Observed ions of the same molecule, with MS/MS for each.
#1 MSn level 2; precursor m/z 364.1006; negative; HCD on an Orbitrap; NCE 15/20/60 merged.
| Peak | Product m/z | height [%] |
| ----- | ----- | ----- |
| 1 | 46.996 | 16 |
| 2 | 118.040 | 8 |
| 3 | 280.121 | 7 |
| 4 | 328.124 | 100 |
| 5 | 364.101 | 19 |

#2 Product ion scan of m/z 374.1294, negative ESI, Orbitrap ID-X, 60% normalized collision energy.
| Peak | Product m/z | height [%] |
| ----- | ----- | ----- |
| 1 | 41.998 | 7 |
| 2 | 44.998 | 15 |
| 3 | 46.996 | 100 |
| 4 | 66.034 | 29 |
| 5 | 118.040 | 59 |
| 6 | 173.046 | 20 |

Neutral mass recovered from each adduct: 329.1312 from 364.1006 as [M+Cl]-, 329.1312 from 374.1294 as [M+HCOO]-.
{"formula": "C16H19N5OS", "fragments": "from the [M+HCOO]- precursor, 118.040 C6H4N3-, 66.034 C4H4N-, 46.996 CH3S-, 41.998 CNO-", "smiles": "CSCCC(C(=O)NCc1nnc2ccccn12)n1cccc1"}
